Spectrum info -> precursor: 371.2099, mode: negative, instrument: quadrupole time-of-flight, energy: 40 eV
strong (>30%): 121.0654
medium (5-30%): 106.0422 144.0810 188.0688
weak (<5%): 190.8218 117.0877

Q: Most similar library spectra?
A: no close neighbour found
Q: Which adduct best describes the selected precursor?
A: [M-H]-
Q: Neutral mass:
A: 372.2161
Q: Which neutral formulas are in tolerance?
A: C20H28N4O3 (+2.8 ppm), C20H28F4N2 (-4.5 ppm), C12H32N6O5S (+4.5 ppm), C17H34F2O4S (+7.0 ppm); 48 CHNOPSFCl formulas within 10 ppm
Q: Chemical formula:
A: C20H28N4O3
Q: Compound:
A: N-[2-(3,5-dimethylphenoxy)ethyl]-2-methyl-2-(1-methyl-1H-pyrazol-4-yl)morpholine-4-carboxamide
Q: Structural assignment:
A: C(CNC(=O)N1CCOC(C)(c2cnn(C)c2)C1)Oc1cc(C)cc(C)c1
